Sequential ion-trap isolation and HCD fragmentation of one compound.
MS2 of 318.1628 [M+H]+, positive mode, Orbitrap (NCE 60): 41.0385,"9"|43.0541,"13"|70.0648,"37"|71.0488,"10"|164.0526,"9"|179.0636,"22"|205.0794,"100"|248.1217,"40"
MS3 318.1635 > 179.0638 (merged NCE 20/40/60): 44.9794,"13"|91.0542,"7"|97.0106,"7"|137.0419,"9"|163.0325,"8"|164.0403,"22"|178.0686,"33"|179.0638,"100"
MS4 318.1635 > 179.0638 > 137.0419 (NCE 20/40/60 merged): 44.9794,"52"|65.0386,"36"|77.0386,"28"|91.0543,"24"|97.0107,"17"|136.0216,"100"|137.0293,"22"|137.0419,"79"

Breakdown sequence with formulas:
C17H24N3OS+ -(C8H13NO)-> C9H11N2S+ -(CH2N2)-> C8H9S+
Which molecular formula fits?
C17H23N3OS
Compound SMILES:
CCCC(=O)N1CCN(c2nc3cc(C)cc(C)c3s2)CC1
